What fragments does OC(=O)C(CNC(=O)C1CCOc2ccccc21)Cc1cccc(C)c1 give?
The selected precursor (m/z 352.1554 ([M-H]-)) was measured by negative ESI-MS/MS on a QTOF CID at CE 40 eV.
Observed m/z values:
abundant (> 30 %): 131.0868 192.1030 262.1633 | less abundant (5–30 %): 133.0661 163.0740 261.1608
